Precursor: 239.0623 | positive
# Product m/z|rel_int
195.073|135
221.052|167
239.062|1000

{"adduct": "[M+H]+", "neutral_mass": "238.0554", "candidate_formulas": "C11H8F2N2O2 (-1.5 ppm), C6H9ClF2N6 (+2.1 ppm), C14H7FN2O (+3.3 ppm), C12H12FO2P (-3.7 ppm); 9 CHNOPSFCl formulas within 5 ppm", "formula": "C11H8F2N2O2", "precursor_ion": "C11H9F2N2O2+", "fragments": "221.052 C11H7F2N2O+; 195.073 C10H9F2N2+", "neutral_losses": "H2O (water) to 221.052; CO2 (carbon dioxide) to 195.073", "groups": "carboxylic acid, benzene ring, pyrazole, aryl fluoride", "smiles": "Cn1cc(C(=O)O)c(-c2ccc(F)cc2F)n1", "instrument": "Orbitrap ID-X", "collision_energy": "NCE 20%"}
